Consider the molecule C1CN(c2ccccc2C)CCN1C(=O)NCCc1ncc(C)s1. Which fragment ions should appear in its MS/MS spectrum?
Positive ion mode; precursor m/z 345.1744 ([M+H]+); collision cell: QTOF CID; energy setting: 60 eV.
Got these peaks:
# DOMINANT, 30-100%
126.0375
# INTERMEDIATE, 5-30%
73.0111, 113.0299, 118.0658, 119.0734, 134.0972, 169.0437
# MINOR, 0-5%
91.0546, 117.0579, 120.0807, 132.0814, 177.1394
Ion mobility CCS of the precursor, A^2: 190.7
